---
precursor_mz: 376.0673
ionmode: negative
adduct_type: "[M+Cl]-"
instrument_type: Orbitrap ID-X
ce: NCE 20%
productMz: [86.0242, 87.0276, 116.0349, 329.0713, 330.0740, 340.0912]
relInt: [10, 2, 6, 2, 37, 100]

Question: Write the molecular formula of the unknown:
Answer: C15H14F3N3O3
Question: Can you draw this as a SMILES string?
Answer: O=C(Nc1ccc(C(F)(F)F)nc1)c1coc(C2CCOCC2)n1
